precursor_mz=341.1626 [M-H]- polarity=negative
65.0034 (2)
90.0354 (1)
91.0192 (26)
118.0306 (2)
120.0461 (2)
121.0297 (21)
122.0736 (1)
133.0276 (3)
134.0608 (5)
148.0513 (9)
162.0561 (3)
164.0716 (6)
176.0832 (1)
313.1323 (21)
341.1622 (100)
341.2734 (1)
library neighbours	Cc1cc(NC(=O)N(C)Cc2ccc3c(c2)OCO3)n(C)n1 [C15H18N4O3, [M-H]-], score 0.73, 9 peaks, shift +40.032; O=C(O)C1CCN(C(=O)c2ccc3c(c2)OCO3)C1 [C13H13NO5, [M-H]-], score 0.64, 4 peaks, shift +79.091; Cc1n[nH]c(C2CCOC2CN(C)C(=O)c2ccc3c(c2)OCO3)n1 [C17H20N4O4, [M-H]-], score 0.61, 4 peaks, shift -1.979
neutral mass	342.1692
candidate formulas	C18H22N4O3 (+2.0 ppm), C13H28FN2O5P (-6.2 ppm), C15H32ClO4P (-8.2 ppm), C16H32Cl2O3 (-8.7 ppm), C15H23F5N2O (-9.3 ppm); 48 CHNOPSFCl formulas within 10 ppm
formula	C18H22N4O3
smiles	CN(Cc1ccc2c(c1)OCO2)C(=O)Nc1cc(C2CCC2)nn1C
instrument	Bruker timsTOF Pro 2
collision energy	20/40/60 eV combined
ccs	194.3
